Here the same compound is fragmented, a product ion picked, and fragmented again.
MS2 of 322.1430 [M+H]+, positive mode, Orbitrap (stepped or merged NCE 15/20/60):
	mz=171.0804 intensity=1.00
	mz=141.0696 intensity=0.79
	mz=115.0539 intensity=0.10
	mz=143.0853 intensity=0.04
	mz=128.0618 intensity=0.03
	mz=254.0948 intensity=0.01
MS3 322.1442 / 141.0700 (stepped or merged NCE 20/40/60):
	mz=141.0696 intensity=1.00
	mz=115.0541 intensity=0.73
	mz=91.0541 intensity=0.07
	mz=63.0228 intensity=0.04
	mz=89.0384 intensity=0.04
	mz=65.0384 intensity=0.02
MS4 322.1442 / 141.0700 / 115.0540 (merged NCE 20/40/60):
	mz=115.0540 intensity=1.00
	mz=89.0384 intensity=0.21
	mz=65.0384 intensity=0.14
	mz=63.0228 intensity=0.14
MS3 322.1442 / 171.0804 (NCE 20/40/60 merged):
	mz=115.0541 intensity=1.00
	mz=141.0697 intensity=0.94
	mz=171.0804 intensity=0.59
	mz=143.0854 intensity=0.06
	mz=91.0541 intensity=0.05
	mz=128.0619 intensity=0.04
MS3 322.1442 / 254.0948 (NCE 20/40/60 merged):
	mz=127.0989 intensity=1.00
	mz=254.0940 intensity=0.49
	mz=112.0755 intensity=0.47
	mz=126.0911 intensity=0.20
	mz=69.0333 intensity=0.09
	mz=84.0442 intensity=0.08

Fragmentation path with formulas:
C20H20NO3+, minus C9H11NO3 gives C11H9+, minus C2H2 gives C9H7+
C20H20NO3+, minus C8H9NO2 gives C12H11O+
C20H20NO3+, minus CH8O3 gives C19H12N+
formula: C20H19NO3
smiles: COc1ccc2ccccc2c1CNCc1ccc(C(=O)O)cc1
